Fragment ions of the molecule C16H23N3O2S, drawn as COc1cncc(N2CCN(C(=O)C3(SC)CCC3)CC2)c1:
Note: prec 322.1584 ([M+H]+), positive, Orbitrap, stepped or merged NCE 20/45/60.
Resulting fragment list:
# >30%
322.1581	73.0104	101.0418	137.0707
# 5-30%
194.1287	294.1272	151.0863	192.1131	44.9793	61.0105
# <5%
57.9870	55.0541
